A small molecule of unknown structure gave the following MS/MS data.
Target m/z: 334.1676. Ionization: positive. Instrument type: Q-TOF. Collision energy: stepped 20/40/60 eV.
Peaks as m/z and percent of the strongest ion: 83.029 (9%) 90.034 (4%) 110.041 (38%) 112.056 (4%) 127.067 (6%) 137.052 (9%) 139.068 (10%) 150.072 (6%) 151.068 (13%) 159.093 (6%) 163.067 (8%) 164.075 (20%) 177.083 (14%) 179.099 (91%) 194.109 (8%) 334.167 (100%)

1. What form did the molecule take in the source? [M+H]+
2. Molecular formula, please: C16H20FN5O2
3. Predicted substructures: pyridine; pyrrolidine; pyrimidine; aryl fluoride
4. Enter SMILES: Cc1cnc(NC2CCN(c3cc(=O)n(C)c(=O)n3C)C2)c(F)c1
